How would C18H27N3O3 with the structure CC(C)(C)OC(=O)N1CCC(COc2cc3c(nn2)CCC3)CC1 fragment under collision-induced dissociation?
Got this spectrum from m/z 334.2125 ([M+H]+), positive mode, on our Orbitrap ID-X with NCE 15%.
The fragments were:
98.0959 77 C6H12N+
137.0705 5 C7H9N2O+
142.0858 100 C7H12NO2+
198.1486 3 C11H20NO2+
334.2114 3 C18H28N3O3+
